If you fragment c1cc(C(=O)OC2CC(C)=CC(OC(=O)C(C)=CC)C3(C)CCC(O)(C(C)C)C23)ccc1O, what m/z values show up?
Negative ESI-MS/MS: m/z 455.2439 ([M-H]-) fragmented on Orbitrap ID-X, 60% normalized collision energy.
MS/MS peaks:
{"peakList": {"92.0265": [47, "C6H4O-"], "93.0343": [100, "C6H5O-"], "95.0136": [8, "C5H3O2-"], "99.0449": [85, "C5H7O2-"], "108.0215": [8, "C6H4O2-"], "136.0164": [33, "C7H4O3-"], "137.0242": [66, "C7H5O3-"], "199.1490": [3, "C15H19-"], "217.1589": [9, "C15H21O-"], "355.1889": 5}}
